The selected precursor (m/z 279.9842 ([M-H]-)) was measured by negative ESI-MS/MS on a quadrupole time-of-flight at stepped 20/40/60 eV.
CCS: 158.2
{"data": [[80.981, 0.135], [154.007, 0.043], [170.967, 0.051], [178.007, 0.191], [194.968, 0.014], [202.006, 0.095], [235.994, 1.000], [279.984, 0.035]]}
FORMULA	C12H8ClNO3S
SMILES	O=C(O)c1csc(NC(=O)c2ccc(Cl)cc2)c1
